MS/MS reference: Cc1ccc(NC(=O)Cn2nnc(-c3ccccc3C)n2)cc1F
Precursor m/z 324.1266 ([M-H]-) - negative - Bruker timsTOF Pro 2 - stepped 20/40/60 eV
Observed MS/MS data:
<pre>
	m/z 91.0558, y 7, ann C7H7-
	m/z 116.0507, y 79, ann C8H6N-
	m/z 118.0655, y 13, ann C8H8N-
	m/z 124.0568, y 36, ann C7H7FN-
	m/z 131.0616, y 53
	m/z 133.0655, y 13, ann C9H9O-
	m/z 143.0511, y 11
	m/z 159.0677, y 97, ann C8H7N4-
	m/z 173.0837, y 90, ann C9H9N4-
	m/z 179.0632, y 13
	m/z 296.1204, y 22
	m/z 324.1270, y 100, ann C17H15FN5O-
</pre>
